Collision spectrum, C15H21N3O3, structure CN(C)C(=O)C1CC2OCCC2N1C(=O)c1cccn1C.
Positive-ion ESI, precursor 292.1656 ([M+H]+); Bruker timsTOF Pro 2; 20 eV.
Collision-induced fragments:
**Big peaks** 108.0450 [C6H6NO+],219.1138 [C12H15N2O2+]
**Mid-size peaks** 247.1087 [C13H15N2O3+]
**Small peaks** 211.1084 [C10H15N2O3+]
CCS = 162.8
